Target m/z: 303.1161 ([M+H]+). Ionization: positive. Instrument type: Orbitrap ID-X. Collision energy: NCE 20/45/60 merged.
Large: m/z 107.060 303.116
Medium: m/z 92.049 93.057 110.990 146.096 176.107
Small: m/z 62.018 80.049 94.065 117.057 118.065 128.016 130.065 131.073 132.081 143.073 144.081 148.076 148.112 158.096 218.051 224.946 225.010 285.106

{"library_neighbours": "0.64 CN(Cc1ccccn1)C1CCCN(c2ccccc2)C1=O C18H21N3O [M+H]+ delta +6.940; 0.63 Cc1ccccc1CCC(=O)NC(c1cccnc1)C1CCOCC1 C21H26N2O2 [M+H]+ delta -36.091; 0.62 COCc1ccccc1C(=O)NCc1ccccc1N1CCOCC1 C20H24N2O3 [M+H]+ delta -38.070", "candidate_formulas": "C16H18N2O2S (-0.2 ppm), C10H17F3N2O5 (-0.4 ppm), C9H18N8S2 (-2.5 ppm); 25 CHNOPSFCl formulas within 5 ppm", "formula": "C16H18N2O2S", "smiles": "O=C(NC(c1cccnc1)C1CCOCC1)c1ccsc1"}
